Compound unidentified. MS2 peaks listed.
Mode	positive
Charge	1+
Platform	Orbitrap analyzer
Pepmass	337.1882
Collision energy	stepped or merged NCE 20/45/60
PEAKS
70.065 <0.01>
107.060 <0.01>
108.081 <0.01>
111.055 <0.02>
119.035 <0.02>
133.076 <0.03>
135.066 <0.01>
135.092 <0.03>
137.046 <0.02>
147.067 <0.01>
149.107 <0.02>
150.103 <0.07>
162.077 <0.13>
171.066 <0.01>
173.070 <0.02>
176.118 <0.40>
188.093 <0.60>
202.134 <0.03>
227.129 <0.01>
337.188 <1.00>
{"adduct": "[M+H]+", "neutral_mass": "336.1811", "precursor_ion": "C17H21N8+", "fragments": "202.134 C12H16N3+; 188.093 C9H10N5+; 176.118 C10H14N3+; 162.077 C7H8N5+; 150.103 C8H12N3+", "formula": "C17H20N8", "rdbe": "12", "groups": "piperazine; imidazole; pyrimidine", "name": "6-(4-{2-methyl-5H,6H,7H-cyclopenta[d]pyrimidin-4-yl}piperazin-1-yl)-9H-purine", "smiles": "Cc1nc2c(c(N3CCN(c4ncnc5nc[nH]c45)CC3)n1)CCC2"}
